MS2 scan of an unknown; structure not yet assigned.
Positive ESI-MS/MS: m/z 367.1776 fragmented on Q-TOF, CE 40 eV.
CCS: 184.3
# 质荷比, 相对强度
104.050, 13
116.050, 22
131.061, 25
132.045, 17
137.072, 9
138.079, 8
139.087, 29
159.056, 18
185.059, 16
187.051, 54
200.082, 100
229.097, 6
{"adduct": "[M+H]+", "formula": "C20H22N4O3", "smiles": "CCCc1noc2nc(C3CC3)cc(C(=O)N(C)c3ncccc3OC)c12"}
